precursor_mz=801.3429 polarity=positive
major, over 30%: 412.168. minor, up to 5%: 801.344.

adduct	[2M+Na]+
neutral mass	389.1773
formula	C20H27N3O3S
instrument	Bruker timsTOF Pro 2
collision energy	20 eV
ccs	273.6
